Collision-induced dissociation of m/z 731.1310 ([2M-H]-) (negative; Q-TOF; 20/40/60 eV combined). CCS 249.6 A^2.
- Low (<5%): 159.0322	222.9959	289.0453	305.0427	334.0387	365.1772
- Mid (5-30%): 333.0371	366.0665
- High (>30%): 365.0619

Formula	C16H15FN2O5S
Smiles	COC(=O)CNC(=O)c1cccc(S(=O)(=O)Nc2ccc(F)cc2)c1
